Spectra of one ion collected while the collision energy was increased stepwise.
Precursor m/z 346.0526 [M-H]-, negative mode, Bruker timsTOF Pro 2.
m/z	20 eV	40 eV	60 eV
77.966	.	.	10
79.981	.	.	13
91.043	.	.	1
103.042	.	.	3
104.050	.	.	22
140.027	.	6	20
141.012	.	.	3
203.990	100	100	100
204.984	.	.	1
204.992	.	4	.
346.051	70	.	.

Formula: C14H18ClNO5S
Smiles: OC(=O)C1(CNS(=O)(=O)c2ccc(C)c(Cl)c2)CCOCC1
